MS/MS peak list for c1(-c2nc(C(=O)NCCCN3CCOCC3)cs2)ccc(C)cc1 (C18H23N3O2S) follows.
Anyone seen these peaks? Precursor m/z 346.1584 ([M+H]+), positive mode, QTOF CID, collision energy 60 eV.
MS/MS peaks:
STRONG: 174.038 [C10H8NS+]	201.049 [C11H9N2S+]	202.033 [C11H8NOS+]
MEDIUM: 118.066	130.066	159.014 [C9H5NS+]
WEAK: 91.055 [C7H7+]	100.076 [C5H10NO+]	117.058	147.027	220.043
Collision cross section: 187.9
